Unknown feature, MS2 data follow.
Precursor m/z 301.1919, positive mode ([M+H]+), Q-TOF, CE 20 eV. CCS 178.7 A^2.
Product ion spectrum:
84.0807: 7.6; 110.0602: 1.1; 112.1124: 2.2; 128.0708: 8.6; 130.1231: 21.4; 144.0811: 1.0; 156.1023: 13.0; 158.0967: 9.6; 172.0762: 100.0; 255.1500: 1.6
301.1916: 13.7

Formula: C18H24N2O2
Smiles: O(CC)C1CCN(C(=O)c2cc3c(C)cc(C)cc3[nH]2)CC1
